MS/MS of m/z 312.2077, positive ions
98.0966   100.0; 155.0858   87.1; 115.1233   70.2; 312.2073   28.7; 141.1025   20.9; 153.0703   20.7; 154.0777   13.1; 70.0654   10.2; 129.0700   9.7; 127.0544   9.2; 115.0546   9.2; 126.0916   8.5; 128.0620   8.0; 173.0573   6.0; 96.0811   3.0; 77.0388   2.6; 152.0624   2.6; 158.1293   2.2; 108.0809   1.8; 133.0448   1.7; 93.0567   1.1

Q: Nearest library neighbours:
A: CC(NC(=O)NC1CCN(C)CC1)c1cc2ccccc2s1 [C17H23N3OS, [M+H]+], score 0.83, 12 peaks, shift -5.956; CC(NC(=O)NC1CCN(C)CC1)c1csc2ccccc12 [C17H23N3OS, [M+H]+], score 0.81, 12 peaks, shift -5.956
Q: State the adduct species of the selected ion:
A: [M+H]+
Q: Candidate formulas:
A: C16H26FN3O2 (-1.5 ppm), C19H25N3O (+2.1 ppm), C18H30ClNO (-3.8 ppm), C13H27F2N3O3 (-5.2 ppm), C14H31FNO3P (-6.9 ppm); 16 CHNOPSFCl formulas within 10 ppm
Q: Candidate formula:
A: C19H25N3O
Q: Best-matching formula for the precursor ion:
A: C19H26N3O+
Q: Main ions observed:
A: 155.0858 C12H11+, 115.1233 C6H15N2+, 98.0966 C6H12N+
Q: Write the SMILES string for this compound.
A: CC(NC(=O)NC1CCCN(C)C1)c1cccc2ccccc12
Q: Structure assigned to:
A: 3-(1-methylpiperidin-3-yl)-1-[1-(naphthalen-1-yl)ethyl]urea
Q: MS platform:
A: Bruker timsTOF Pro 2
Q: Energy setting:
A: 20/40/60 eV combined
Q: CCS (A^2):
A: 178.4
